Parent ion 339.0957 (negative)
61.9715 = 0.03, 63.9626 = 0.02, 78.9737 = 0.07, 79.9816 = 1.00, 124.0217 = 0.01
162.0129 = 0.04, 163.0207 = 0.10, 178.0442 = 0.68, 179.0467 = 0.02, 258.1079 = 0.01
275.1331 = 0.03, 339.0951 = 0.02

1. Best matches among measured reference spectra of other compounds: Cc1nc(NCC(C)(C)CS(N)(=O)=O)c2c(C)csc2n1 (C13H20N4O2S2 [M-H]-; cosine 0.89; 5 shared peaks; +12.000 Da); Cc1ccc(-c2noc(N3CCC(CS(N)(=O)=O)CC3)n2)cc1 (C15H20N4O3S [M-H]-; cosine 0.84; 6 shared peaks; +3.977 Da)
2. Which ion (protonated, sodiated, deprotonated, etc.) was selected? [M-H]-
3. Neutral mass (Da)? 340.1028
4. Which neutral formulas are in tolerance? C14H20N4O2S2 (+0.6 ppm), C14H17F5N2S (-0.8 ppm), C22H16N2S (-1.3 ppm), C14H12F4N6 (-8.8 ppm); 89 CHNOPSFCl formulas within 10 ppm
5. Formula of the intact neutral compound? C14H20N4O2S2
6. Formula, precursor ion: C14H19N4O2S2-
7. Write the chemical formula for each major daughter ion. 178.0442 C8H8N3S-; 79.9816 H2NO2S-; 78.9737 HNO2S-
8. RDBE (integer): 7
9. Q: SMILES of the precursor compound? CCc1cc2c(NC3CCC(CS(N)(=O)=O)C3)ncnc2s1
10. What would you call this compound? rac-[(1R,3S)-3-({6-ethylthieno[2,3-d]pyrimidin-4-yl}amino)cyclopentyl]methanesulfonamide
11. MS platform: Bruker timsTOF Pro 2
12. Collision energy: 40 eV
13. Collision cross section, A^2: 179.2
